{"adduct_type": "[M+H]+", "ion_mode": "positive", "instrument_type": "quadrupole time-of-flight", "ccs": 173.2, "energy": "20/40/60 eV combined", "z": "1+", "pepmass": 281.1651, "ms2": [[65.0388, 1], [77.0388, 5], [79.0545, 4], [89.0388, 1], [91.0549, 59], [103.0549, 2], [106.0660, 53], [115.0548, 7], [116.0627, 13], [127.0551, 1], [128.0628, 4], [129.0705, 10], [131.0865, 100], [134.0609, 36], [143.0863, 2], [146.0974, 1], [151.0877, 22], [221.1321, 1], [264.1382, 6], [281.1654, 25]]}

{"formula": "C18H20N2O", "smiles": "NC(=O)c1ccc(CNC2CCc3ccccc3C2)cc1"}
